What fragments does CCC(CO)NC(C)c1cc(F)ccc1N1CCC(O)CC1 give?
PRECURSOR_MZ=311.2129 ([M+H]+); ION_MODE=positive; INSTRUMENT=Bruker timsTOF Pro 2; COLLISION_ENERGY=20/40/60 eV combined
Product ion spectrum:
Dominant (>30%): [222.1302 [C13H17FNO+] / 204.1191 [C13H15FN+]]
Intermediate (5-30%): [178.1033 [C11H13FN+] / 162.0719 [C10H9FN+] / 150.0718 [C9H9FN+] / 148.0561 [C9H7FN+] / 135.0488 [C8H6FN+] / 149.0637 [C9H8FN+]]
CCS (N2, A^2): 173.2
